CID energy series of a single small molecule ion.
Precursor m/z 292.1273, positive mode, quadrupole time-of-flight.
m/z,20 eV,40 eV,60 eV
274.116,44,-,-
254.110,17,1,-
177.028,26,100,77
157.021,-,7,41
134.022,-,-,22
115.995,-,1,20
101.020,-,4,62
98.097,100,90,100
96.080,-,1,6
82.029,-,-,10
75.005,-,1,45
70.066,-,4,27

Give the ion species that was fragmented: [M+H]+
Molecular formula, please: C12H16F3N3O2
Compound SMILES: Cc1[nH]nc(C(F)(F)F)c1C(=O)N1CCCC(C)(O)C1
